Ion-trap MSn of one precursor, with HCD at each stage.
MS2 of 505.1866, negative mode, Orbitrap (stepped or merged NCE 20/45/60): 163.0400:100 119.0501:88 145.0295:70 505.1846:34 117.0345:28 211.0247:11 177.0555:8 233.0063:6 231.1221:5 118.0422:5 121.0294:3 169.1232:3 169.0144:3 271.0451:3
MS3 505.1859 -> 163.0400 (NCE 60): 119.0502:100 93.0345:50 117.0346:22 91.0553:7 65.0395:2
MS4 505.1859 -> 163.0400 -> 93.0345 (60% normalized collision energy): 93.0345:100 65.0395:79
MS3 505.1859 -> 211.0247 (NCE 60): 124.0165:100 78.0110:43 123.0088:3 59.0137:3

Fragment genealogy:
C29H29O8- -(C20H22O5)-> C9H7O3- -(C3H2O2)-> C6H5O-
Q: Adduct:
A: [M-H]-
Q: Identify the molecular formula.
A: C29H30O8
Q: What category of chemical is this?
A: Tetrahydrofuran lignans
Q: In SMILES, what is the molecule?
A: COc1cc(CC2COC(c3ccc(O)c(OC)c3)C2COC(=O)C=Cc2ccc(O)cc2)ccc1O
Q: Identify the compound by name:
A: Lariciresinol p-coumarate
Q: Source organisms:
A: Larix gmelinii
